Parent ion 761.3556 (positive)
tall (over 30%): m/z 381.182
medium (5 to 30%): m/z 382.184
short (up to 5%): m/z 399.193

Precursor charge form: [2M+H]+. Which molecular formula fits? C22H24N2O4. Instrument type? Bruker timsTOF Pro 2. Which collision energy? 20 eV. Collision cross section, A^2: 269.8.
